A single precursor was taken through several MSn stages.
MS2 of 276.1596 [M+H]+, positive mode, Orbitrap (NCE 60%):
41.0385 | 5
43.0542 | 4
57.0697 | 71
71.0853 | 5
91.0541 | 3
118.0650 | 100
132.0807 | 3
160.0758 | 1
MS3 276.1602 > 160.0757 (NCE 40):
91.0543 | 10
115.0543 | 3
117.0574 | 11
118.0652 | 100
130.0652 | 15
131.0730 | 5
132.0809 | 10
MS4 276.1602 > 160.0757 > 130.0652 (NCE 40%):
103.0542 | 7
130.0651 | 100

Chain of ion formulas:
C16H22NO3+ -(C6H12O2)-> C10H10NO+ -(CH2O)-> C9H8N+
Proposed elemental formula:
C16H21NO3
Predicted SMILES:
CC(C)(C)CC(=O)N1CC(CC(=O)O)c2ccccc21
